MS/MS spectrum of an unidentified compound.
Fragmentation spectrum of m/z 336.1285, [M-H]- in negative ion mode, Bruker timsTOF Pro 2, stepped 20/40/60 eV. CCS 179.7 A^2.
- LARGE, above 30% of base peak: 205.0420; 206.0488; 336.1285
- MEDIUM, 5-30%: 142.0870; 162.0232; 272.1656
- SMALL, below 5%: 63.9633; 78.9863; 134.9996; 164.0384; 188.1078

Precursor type [M-H]-; M(neutral) = 336.1285 + 1.0073 = 337.1358 Da.
Mass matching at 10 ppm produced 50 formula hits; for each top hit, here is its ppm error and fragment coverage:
C14H24FNO5S -0.4 ppm, 91%
C16H21FN3O2P +0.7 ppm, 89%
C17H23NO4S +3.0 ppm, 98%
C14H27NO4S2 -7.0 ppm, 91%
The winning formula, C17H23NO4S, shows a +3.0 ppm deviation and RDBE 7.
Product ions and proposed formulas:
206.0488 C7H12NO4S-, loss of C10H10
205.0420 C7H11NO4S-, loss of C10H11
162.0232 C5H8NO3S-, loss of C12H14O
142.0870 C7H12NO2-, loss of C10H10O2S
63.9633 O2S-, loss of C17H22NO2
Substructure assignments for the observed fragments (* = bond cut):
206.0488 *S(=O)(=O)CC(=O)NCC1CCCO1
205.0420 *S(=O)(=O)CC(=O)NCC1CCCO1
142.0870 *CC(=O)NCC1CCCO1
With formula C17H23NO4S, the structure that explains the spectrum is O=C(CS(=O)(=O)C1CCCc2ccccc21)NCC1CCCO1.
